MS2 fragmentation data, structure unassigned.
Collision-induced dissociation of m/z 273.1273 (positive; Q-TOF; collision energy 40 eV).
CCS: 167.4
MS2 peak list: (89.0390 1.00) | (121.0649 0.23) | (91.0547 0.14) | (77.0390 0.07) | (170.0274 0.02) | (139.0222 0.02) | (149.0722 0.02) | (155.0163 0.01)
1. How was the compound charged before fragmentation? [M+H]+
2. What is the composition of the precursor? C12H21N2O3S+
3. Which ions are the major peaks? 121.0649 C8H9O+, 91.0547 C7H7+, 89.0390 C7H5+, 77.0390 C6H5+
4. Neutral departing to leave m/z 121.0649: C4H12N2O2S
5. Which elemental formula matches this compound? C12H20N2O3S
6. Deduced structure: COCc1cccc(S(=O)(=O)NCC(C)(C)N)c1
